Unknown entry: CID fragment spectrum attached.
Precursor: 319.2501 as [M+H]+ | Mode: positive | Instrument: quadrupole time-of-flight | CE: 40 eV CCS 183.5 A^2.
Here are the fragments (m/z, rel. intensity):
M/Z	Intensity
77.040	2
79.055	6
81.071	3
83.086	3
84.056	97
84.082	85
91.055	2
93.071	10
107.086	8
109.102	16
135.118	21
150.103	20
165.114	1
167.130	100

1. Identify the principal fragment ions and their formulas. 167.130 C8H15N4+, 150.103 C8H12N3+, 135.118 C10H15+, 109.102 C8H13+, 107.086 C8H11+, 93.071 C7H9+, 84.082 C5H10N+, 84.056 C3H6N3+
2. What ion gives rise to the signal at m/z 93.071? C7H9+
3. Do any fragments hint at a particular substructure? 84.082 = tetrahydropyridinium (piperidine type)
4. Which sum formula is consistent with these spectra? C18H30N4O
5. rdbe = 6
6. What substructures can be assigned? amide; piperidine
7. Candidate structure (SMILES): Cc1nc(C2CCCCN2C(=O)CC(C)C2CCCCC2)n[nH]1
